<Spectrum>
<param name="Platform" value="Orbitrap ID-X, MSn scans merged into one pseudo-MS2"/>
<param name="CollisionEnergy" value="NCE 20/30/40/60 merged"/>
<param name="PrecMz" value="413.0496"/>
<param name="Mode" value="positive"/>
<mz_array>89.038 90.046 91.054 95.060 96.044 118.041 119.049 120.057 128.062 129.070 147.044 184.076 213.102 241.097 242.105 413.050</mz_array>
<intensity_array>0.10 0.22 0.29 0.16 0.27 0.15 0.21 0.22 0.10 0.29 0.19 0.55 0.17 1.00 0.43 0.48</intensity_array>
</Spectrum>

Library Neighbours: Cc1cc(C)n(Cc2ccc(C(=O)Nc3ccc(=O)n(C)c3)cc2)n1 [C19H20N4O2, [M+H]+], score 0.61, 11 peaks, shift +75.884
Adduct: [M+H]+
Formula: C20H17BrN2O3
Precursor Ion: C20H18BrN2O3+
Smiles: COc1ccc(C(=O)Nc2cccnc2)cc1COc1ccccc1Br
